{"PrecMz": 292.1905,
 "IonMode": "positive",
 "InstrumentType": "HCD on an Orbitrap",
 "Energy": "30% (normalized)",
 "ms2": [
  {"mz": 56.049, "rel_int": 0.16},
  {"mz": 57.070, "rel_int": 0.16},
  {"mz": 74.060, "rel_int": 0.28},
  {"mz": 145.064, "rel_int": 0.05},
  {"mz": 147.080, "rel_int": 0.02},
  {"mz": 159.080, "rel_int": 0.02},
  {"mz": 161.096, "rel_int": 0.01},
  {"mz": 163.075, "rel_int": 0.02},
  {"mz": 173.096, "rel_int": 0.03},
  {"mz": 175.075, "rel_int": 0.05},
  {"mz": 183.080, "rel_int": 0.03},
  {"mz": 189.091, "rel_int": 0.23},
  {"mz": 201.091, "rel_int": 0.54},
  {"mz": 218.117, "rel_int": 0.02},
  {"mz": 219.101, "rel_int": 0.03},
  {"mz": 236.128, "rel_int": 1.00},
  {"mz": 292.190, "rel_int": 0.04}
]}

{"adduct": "[M+H]+", "neutral_mass": "291.1834", "candidate_formulas": "C17H25NO3 (-0.8 ppm), C12H26ClN5O (+2.2 ppm), C11H26N5O2P (+2.8 ppm), C10H22FN7O2 (+4.5 ppm); 7 CHNOPSFCl formulas within 5 ppm", "formula": "C17H25NO3", "rdbe": "6", "class": "Benzenoids / Tetralins", "groups": "ketone, alcohol, secondary amine, benzene ring", "smiles": "CC(C)(C)NCC(O)COc1cccc2c1CCCC2=O", "name": "Levobunolol"}
